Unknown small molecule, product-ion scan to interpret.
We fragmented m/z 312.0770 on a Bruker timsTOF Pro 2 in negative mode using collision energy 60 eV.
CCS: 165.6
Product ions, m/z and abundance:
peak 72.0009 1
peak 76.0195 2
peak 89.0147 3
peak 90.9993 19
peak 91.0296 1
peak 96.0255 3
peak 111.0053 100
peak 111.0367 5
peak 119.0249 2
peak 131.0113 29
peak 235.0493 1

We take [M-H]-, so the intact neutral weighs 312.0770 + 1.0073 = 313.0843 Da.
54 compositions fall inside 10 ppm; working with C14H11F4N3O (+1.4 ppm; RDBE 9).
Given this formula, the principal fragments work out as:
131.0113 C6H2F3-, loss of C8H8FN3O
111.0367 C5H4FN2-, loss of C9H6F3NO
111.0053 C6HF2-, loss of C8H9F2N3O
90.9993 C6F-, loss of C8H10F3N3O
Observed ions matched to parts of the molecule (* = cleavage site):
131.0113 *c1cc(F)c(F)c(F)c1
111.0367 *Nc1ccncc1F
Structure: CN(Cc1cc(F)c(F)c(F)c1)C(=O)Nc1ccncc1F (C14H11F4N3O).
